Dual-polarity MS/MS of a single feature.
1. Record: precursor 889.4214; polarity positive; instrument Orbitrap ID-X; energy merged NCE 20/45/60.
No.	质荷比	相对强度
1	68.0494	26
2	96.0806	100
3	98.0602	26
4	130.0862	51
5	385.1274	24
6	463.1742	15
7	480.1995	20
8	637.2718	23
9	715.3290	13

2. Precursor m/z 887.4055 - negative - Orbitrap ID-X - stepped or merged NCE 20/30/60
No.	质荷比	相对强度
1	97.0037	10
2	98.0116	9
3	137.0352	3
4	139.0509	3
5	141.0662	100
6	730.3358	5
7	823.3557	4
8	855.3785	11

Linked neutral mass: 888.4141 from 889.4214 as [M+H]+, 888.4128 from 887.4055 as [M-H]-
- Best-fit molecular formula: C49H54F2N8O6
- Determine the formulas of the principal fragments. from the [M-H]- precursor, 855.3785 C48H49F2N8O5-; 823.3557 C47H45F2N8O4-
- Predicted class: Benzenoids > Fluorenes
- Top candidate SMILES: COC(=O)NC(C(=O)N1CC2(CC2)CC1c1ncc(-c2ccc3c(c2)C(F)(F)c2cc(-c4ccc5nc(C6C7CCC(C7)N6C(=O)C(NC(=O)OC)C(C)C)[nH]c5c4)ccc2-3)[nH]1)C(C)C
- Name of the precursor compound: Ledipasvir
